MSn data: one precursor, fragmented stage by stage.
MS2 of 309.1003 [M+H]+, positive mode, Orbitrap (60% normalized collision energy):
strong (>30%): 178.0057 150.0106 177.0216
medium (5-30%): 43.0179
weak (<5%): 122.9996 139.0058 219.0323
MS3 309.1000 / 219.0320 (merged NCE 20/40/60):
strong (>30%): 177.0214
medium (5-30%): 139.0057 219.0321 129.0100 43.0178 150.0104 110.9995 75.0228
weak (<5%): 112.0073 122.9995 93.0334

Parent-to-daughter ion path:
C15H18ClN2O3+, minus C4H10O2 gives C11H8ClN2O+
1. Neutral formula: C15H17ClN2O3
2. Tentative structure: C(OC)C(C)NC(=O)c1c(-c2ccccc2Cl)noc1C
